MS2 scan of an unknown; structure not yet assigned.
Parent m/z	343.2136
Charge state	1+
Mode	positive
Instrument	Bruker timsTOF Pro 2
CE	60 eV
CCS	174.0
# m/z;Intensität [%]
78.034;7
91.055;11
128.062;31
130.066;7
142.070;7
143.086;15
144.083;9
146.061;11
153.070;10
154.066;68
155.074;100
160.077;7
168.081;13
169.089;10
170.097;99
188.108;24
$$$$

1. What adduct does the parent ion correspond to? [M+H]+
2. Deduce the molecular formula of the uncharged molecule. C19H26N4O2
3. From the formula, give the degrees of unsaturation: 9
4. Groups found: amide, aniline nitrogen, urea, benzene ring, piperidine, pyrrolidine
5. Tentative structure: CN1C(=O)NC2CN(C(=O)c3cc(C)ccc3N3CCCC3)CCC21
